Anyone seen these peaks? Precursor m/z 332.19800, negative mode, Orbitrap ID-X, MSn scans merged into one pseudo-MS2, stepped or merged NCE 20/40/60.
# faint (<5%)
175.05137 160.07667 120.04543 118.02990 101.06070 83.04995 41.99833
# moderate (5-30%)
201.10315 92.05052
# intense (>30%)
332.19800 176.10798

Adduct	[M-H]-
Neutral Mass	333.2052
Candidate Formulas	C18H27N3O3 (+0.1 ppm), C13H28ClN7O (+2.7 ppm), C15H28FN3O4 (-3.3 ppm), C11H24FN9O2 (+4.7 ppm); 9 CHNOPSFCl formulas within 5 ppm
Formula	C18H27N3O3
Smiles	c1cccc(C(=O)NCCN2CCOCC2)c1NC(=O)C(C)(C)C
